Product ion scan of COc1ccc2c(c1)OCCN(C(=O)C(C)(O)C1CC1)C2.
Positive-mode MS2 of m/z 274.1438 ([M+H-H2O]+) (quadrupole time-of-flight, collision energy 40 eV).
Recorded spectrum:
mz,intensity,formula
70.029,20,C3H4NO+
105.070,17,C8H9+
110.096,19,C7H12N+
121.065,38,C8H9O+
135.081,18,C9H11O+
137.060,72,C8H9O2+
163.076,25,C10H11O2+
178.087,100,C10H12NO2+
Ion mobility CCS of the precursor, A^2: 161.3
